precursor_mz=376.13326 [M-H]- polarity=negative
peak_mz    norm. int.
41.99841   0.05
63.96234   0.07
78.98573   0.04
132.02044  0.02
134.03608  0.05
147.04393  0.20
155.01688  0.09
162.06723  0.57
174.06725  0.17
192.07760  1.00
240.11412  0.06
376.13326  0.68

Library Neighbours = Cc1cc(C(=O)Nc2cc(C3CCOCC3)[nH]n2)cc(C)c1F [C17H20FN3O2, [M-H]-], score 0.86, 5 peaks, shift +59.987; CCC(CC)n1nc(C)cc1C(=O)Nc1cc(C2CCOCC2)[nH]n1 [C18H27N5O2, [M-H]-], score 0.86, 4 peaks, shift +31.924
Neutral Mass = 377.1409
Formula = C18H23N3O4S
Smiles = CCc1ccc(S(C)(=O)=O)cc1C(=O)Nc1cc(C2CCOCC2)[nH]n1
Instrument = Orbitrap ID-X, MSn scans merged into one pseudo-MS2
Collision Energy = stepped or merged NCE 20/40/45/60
